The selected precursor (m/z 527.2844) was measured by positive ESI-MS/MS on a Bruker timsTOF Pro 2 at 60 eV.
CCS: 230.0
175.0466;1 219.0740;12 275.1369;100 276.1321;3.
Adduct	[2M+Na]+
Formula	C13H20N2O3
Smiles	CC(C)(C)n1nc(C(=O)OCCO)cc1C1CC1
